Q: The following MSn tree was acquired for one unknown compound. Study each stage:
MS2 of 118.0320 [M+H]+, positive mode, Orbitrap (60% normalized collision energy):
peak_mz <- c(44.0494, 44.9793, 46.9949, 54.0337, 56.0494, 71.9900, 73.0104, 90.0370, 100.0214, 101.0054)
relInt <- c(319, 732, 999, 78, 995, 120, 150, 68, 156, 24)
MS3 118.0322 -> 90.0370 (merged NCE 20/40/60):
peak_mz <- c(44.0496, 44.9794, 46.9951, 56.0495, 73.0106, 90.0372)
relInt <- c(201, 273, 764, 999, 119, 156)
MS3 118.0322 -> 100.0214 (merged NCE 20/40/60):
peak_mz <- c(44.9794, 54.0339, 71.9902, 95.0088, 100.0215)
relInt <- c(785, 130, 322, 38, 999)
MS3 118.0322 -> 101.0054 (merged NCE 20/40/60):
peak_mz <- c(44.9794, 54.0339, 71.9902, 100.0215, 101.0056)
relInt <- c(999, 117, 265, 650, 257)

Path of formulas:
C4H8NOS+ -(CO)-> C3H8NS+
C4H8NOS+ -(H2O)-> C4H6NS+
C4H8NOS+ -(H3N)-> C4H5OS+
{"formula": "C4H7NOS", "class": "Amino acids, peptides, and analogues", "smiles": "NC1CCSC1=O", "name": "Homocysteine thiolactone"}
